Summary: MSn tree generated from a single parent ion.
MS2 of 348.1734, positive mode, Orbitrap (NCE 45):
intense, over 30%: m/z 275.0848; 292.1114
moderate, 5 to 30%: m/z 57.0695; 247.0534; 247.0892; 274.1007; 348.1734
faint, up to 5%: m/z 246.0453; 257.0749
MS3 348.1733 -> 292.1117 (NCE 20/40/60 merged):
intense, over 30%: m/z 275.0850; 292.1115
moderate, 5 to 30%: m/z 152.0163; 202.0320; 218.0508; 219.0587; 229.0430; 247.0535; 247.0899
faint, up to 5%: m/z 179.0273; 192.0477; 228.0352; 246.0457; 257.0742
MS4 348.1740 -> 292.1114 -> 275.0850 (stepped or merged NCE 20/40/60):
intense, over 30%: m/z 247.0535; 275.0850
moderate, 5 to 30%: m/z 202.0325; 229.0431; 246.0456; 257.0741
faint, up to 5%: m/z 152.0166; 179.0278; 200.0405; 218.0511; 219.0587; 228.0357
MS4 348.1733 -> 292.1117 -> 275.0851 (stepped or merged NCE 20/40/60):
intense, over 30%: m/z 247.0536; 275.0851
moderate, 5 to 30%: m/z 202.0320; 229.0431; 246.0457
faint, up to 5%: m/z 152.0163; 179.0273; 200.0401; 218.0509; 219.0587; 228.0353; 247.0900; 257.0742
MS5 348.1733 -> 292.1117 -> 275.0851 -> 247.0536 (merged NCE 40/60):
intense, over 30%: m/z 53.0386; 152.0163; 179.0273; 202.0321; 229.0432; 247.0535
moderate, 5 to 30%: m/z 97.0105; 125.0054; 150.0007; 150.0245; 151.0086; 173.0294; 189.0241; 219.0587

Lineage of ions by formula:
C18H26N3O2S+ -(C4H8)-> C14H18N3O2S+ -(H3N)-> C14H15N2O2S+ -(C2H4)-> C12H11N2O2S+
In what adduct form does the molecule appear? [M+H]+. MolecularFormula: C18H25N3O2S. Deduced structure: CCOc1ccc2nc(N3CCC(C(=O)NC(C)(C)C)C3)sc2c1.
